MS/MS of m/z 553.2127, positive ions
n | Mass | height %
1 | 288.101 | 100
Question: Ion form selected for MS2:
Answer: [2M+Na]+
Question: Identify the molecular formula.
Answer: C14H16FNO3
Question: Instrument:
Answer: Bruker timsTOF Pro 2
Question: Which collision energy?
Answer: stepped 20/40/60 eV
Question: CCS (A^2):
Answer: 226.6
